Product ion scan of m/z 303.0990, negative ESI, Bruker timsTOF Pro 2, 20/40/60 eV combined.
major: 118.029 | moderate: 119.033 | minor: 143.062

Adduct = [M-H]-
Neutral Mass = 304.1059
Formula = C15H16N2O5
Fragments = 118.029 C7H4NO-
Smiles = N#Cc1ccc(OCC(=O)N2CCOCC2CC(=O)O)cc1
Name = 2-{4-[2-(4-cyanophenoxy)acetyl]morpholin-3-yl}acetic acid
